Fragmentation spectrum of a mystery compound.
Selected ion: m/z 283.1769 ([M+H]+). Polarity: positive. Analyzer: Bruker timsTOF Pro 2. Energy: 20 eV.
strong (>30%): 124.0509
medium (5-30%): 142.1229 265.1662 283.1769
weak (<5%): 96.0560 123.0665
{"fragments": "265.1662 C13H21N4O2+; 142.1229 C8H16NO+; 124.0509 C5H6N3O+; 96.0560 C4H6N3+", "formula": "C13H22N4O3", "rdbe": "5", "smiles": "Cc1n[nH]c(CC(=O)NCC(CC(=O)O)CC(C)C)n1"}
